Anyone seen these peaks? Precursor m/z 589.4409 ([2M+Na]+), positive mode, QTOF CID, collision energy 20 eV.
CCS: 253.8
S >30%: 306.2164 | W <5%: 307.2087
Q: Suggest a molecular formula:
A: C15H29N3O2
Q: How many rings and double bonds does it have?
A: 3
